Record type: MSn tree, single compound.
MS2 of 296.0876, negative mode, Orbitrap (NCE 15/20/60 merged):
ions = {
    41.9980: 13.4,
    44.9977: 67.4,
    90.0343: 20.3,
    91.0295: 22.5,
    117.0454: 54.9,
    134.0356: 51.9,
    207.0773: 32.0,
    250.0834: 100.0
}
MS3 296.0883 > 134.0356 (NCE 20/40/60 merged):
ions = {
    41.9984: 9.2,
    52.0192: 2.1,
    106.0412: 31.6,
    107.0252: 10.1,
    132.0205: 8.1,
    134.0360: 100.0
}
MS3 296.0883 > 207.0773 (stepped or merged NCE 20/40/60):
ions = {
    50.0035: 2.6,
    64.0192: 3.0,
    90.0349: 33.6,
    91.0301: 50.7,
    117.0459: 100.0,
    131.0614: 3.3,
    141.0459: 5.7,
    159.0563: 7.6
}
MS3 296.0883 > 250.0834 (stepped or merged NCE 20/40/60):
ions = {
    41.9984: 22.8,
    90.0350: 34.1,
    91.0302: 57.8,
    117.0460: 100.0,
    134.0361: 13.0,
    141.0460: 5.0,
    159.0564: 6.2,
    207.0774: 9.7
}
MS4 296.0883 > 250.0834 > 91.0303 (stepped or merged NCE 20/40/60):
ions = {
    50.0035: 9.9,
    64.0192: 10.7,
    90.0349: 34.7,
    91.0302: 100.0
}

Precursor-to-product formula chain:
C12H14N3O6- -(C6H10O5)-> C6H4N3O-
C12H14N3O6- -(C2H3NO3)-> C10H11N2O3-
C12H14N3O6- -(CH2O2)-> C11H12N3O4- -(C6H9NO4)-> C5H3N2-
adduct	[M+HCOO]-
formula	C11H13N3O4
name	5-Ethynyl-2'-deoxycytidine
smiles	C#Cc1cn(C2CC(O)C(CO)O2)c(=O)nc1N
